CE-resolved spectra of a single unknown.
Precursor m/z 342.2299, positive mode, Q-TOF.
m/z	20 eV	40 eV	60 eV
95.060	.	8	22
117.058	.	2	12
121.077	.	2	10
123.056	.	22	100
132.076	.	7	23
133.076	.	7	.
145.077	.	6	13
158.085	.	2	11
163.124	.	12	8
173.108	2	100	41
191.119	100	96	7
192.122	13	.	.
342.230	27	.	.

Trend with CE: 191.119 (C11H15N2O+) dominant early, 123.056 (C6H7N2O+) dominant late.
So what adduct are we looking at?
[M+H]+
Can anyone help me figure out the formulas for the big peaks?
191.119 C11H15N2O+; 173.108 C11H13N2+; 163.124 C10H15N2+; 158.085 C10H10N2+; 145.077 C9H9N2+; 123.056 C6H7N2O+; 117.058 C8H7N+; 95.060 C5H7N2+
Best-fit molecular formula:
C19H27N5O
SMILES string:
Cn1cc(C(=O)N2CCCC(n3cccn3)C2)c(C2CCCCC2)n1
